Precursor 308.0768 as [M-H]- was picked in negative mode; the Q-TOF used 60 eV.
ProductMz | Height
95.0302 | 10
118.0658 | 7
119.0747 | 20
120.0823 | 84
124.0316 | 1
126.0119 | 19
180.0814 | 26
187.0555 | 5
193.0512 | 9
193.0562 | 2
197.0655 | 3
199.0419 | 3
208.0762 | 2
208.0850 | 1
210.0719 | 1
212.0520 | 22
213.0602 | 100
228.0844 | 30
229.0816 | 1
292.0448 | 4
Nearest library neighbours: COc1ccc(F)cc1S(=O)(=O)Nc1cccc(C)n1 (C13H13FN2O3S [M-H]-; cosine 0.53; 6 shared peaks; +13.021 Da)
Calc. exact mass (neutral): 309.0835
Which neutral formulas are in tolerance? C8H16FN7OS2 (-0.3 ppm), C15H16FNO3S (+1.9 ppm), C11H15F3N3O2P (-4.3 ppm), C12H15ClF3N3O (-4.8 ppm), C13H15F4NOS (+9.8 ppm); 49 CHNOPSFCl formulas within 10 ppm
From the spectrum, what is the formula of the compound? C15H16FNO3S
Structure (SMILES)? CCc1ccc(NS(=O)(=O)c2cc(F)ccc2OC)cc1
